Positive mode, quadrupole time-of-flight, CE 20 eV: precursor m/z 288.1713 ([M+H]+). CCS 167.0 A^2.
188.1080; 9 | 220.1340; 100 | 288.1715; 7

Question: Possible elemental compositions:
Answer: C16H21N3O2 (+2.3 ppm), C11H21F4N3O (+6.8 ppm), C9H18FN9O (+7.6 ppm); 14 CHNOPSFCl formulas within 10 ppm
Question: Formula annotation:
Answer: C16H21N3O2
Question: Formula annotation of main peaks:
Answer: 220.1340 C13H18NO2+, 188.1080 C12H14NO+
Question: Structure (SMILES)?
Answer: COC1CC(c2ncc[nH]2)N(CCOc2ccccc2)C1
